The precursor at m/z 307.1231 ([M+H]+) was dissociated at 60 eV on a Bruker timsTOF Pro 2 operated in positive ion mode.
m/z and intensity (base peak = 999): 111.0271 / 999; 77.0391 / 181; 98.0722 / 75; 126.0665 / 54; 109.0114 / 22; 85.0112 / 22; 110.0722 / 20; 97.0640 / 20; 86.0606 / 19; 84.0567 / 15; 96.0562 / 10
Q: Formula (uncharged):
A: C14H18N4O2S
Q: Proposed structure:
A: Cc1n[nH]c(C2CN(C(=O)C(C)c3cccs3)CCO2)n1
